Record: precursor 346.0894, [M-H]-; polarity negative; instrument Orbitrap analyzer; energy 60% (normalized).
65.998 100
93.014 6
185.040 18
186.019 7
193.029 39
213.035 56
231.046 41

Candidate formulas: C14H14FN7OS (+0.6 ppm), C18H15F2NO4 (-0.7 ppm), C9H17F3N5O4P (-1.0 ppm); 44 CHNOPSFCl formulas within 5 ppm. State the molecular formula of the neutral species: C18H15F2NO4. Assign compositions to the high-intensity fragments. 213.035 C13H6FO2-, 193.029 C13H5O2-, 186.019 C10H4NO3-, 65.998 C3NO-. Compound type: Phenylpropanoids and polyketides > Neoflavonoids. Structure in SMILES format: CCOC(=O)C1=C(N)Oc2cc(O)ccc2C1c1ccc(F)cc1F.
